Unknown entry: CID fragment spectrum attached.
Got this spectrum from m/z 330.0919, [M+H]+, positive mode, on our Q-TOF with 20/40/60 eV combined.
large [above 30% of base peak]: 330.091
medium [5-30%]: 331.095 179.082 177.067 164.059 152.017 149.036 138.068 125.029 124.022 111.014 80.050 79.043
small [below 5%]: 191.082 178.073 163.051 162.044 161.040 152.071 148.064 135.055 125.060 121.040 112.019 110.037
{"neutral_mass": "329.0834", "precursor_ion": "C16H16N3O3S+", "fragments": "179.082 C9H11N2O2+, 124.022 C6H6NS+, 111.014 C5H5NS+", "formula": "C16H15N3O3S", "rdbe": "11", "groups": "methoxy; thioether; benzene ring; pyridine", "smiles": "COc1ccc(-c2noc(CSc3ccncc3)n2)cc1OC", "name": "4-({[3-(3,4-dimethoxyphenyl)-1,2,4-oxadiazol-5-yl]methyl}sulfanyl)pyridine"}
